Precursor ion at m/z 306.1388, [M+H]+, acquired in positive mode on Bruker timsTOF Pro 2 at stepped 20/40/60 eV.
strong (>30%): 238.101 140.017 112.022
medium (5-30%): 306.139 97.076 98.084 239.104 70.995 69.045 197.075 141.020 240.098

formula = C14H19N5OS
groups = amide, tertiary amine, piperazine, imidazole, thiazole
smiles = Cc1nc(C)c(C(=O)N2CCN(C)C(c3ncc[nH]3)C2)s1
name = 4-(2,4-dimethyl-1,3-thiazole-5-carbonyl)-2-(1H-imidazol-2-yl)-1-methylpiperazine
